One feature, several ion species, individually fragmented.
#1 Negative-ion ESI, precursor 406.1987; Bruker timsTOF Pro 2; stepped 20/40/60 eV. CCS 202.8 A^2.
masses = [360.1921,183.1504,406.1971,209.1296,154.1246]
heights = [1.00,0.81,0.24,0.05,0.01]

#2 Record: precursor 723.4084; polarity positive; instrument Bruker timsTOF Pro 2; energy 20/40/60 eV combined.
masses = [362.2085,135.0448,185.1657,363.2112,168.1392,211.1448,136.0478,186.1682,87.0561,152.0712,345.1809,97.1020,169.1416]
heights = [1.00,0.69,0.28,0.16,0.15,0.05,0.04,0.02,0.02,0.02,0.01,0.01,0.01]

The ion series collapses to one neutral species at 361.2005 from 406.1987 as [M+HCOO]-, 361.2006 from 723.4084 as [2M+H]+.
1. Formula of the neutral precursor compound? C19H27N3O4
2. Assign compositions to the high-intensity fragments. from the [M+HCOO]- precursor, 360.1921 C19H26N3O4-, 209.1296 C11H17N2O2-, 183.1504 C10H19N2O-
3. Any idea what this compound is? N-[2-({[(1,3-dioxaindan-5-yl)methyl]carbamoyl}amino)ethyl]-2-cyclohexylacetamide
4. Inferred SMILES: C(=O)(NCCNC(=O)CC1CCCCC1)NCc1ccc2c(c1)OCO2
